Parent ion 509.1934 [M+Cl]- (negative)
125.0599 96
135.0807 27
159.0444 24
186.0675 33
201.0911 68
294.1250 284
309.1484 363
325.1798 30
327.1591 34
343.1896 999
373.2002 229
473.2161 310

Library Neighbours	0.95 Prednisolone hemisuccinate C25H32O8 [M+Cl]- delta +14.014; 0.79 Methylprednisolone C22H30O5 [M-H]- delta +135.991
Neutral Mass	474.2254
Formula	C26H34O8
Fragments	473.2161 C26H33O8-, 201.0911 C13H13O2-, 125.0599 C7H9O2-
Smiles	CC1CC2C(C(O)CC3(C)C2CCC3(O)C(=O)COC(=O)CCC(=O)O)C2(C)C=CC(=O)C=C12
Name	Methylprednisolone hemisuccinate
Instrument	Orbitrap ID-X
Collision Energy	merged NCE 15/20/60
